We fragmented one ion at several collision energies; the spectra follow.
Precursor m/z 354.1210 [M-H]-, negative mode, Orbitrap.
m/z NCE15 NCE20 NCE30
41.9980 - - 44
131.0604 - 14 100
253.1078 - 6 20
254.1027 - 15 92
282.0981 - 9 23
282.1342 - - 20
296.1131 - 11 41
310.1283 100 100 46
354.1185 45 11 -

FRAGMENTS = 296.1131 C15H14N5O2-, 282.1342 C15H16N5O-, 282.0981 C14H12N5O2-, 254.1027 C13H12N5O-, 41.9980 CNO-
FORMULA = C17H17N5O4
CLASS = Organic nitrogen compounds > Organonitrogen compounds > Amines
SMILES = Cc1ccccc1N1CCn2c1nc1c2c(=O)n(CC(=O)O)c(=O)n1C
